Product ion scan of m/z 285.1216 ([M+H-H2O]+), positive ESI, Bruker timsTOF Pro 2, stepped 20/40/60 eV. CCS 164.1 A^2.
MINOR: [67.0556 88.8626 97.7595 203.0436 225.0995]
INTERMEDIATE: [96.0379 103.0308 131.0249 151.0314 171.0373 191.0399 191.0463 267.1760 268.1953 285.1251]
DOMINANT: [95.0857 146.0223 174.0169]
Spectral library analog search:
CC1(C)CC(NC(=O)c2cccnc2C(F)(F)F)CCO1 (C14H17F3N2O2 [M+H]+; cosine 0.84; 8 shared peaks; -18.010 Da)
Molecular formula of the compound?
C14H17F3N2O2
Propose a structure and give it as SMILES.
O=C(NCC(O)C1CCCC1)c1cccnc1C(F)(F)F
